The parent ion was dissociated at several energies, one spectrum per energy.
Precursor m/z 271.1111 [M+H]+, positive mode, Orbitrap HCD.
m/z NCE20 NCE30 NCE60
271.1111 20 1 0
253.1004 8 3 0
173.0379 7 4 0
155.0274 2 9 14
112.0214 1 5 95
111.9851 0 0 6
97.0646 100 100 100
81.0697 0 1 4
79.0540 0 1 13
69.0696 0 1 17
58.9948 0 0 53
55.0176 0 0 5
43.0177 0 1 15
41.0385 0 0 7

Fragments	155.0274 C6H7N2OS+, 112.0214 C5H6NS+, 97.0646 C6H9O+, 79.0540 C6H7+, 69.0696 C5H9+, 43.0177 C2H3O+
Formula	C12H18N2O3S
Smiles	CC(O)c1ncc(C(=O)NC2(C)CCOCC2)s1
